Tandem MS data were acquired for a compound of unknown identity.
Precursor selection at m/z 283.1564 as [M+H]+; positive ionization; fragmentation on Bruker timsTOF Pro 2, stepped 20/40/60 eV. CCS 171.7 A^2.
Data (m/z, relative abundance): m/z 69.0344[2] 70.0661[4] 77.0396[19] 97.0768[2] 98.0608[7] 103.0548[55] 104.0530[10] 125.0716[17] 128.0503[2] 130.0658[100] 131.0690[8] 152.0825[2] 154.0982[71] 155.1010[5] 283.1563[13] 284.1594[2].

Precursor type [M+H]+; M(neutral) = 283.1564 - 1.0073 = 282.1491 Da.
Mass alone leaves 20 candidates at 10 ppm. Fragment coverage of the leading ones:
C13H19FN4O2 -0.3 ppm, 83%
C16H18N4O +3.8 ppm, 84%
C13H22N4OS -8.2 ppm, 83%
Formula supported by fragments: C16H18N4O, +3.8 ppm, RDBE 10.
Fragment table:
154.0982 C7H12N3O+, loss of C9H7N
130.0658 C9H8N+, loss of C7H11N3O
125.0716 C6H9N2O+, loss of C10H10N2
103.0548 C8H7+, loss of C8H12N4O
77.0396 C6H5+, loss of C10H14N4O; phenyl
70.0661 C4H8N+, loss of C12H11N3O; pyrrolinium (proline/pyrrolidine immonium)
Matched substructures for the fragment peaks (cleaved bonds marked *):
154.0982 *N1CCC(c2nc(C)no2)C1
130.0658 *C(C)c1cccc(C#N)c1
103.0548 *c1cccc(C(*)C)c1
77.0396 *c1cccc(*)c1
Note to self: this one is Cc1noc(C2CCN(C(C)c3cccc(C#N)c3)C2)n1, C16H18N4O.
